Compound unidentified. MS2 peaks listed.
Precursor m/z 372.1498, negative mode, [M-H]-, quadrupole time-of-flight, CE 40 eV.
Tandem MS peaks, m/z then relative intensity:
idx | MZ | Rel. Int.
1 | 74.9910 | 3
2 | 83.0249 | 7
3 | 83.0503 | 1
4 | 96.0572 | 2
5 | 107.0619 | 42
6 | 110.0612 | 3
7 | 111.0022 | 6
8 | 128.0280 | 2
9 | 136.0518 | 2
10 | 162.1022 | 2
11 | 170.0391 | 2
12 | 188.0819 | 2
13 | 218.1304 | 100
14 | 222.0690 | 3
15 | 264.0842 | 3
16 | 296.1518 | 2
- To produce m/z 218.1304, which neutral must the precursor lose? C6H6N2OS
- State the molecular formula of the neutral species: C18H23N5O2S
- How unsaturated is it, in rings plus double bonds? 10
- Translate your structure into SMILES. CC(=O)Nc1nc(CN2CCCC(C(=O)Nc3cccc(C)n3)C2)cs1
